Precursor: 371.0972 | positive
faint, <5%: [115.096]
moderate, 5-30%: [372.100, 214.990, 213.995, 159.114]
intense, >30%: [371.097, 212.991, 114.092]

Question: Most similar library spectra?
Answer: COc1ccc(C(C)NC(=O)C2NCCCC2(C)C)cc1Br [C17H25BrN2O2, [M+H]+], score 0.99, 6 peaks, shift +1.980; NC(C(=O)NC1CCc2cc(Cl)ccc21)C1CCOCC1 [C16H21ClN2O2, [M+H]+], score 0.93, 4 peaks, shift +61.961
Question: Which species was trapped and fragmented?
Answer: [M+H]+
Question: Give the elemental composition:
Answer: C16H23BrN2O3
Question: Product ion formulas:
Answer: 212.991 C9H10BrO+, 159.114 C7H15N2O2+, 114.092 C6H12NO+
Question: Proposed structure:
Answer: CCN1CCOCC1C(=O)NC(C)c1ccc(OC)c(Br)c1
Question: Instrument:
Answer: Bruker timsTOF Pro 2
Question: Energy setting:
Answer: 20 eV
Question: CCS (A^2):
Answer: 182.2
